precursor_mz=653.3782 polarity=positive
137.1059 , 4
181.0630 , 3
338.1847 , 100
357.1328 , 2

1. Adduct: [2M+Na]+
2. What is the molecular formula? C18H25N3O2
3. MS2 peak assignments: 338.1847 C18H25N3NaO2+; 137.1059 C6H14N2Na+
4. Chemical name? 3-[(1S)-1-(3-methyl-1-benzofuran-2-yl)ethyl]-1-(1-methylpiperidin-4-yl)urea
5. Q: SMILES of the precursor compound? Cc1c(C(C)NC(=O)NC2CCN(C)CC2)oc2ccccc12
6. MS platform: Bruker timsTOF Pro 2
7. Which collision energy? stepped 20/40/60 eV
8. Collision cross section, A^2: 256.1
